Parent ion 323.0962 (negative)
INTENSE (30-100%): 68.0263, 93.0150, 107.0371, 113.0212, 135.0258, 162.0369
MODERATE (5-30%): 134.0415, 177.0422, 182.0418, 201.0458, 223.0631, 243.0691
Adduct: [M-H]-
Candidate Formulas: C14H14F2N4O3 (+0.2 ppm), C10H13FN10S (+1.7 ppm), C9H17F5N4OS (-2.6 ppm); 66 CHNOPSFCl formulas within 10 ppm
Formula: C14H14F2N4O3
Fragments: 243.0691 C12H8FN4O-; 177.0422 C7H5N4O2-; 113.0212 C6H3F2-; 93.0150 C6H2F-; 68.0263 C2H2N3-
Smiles: c1(F)ccc(F)c(C(C)(NC(=O)Cn2cncn2)C(=O)OC)c1
Instrument: Bruker timsTOF Pro 2
Collision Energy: 40 eV
Ccs: 169.8
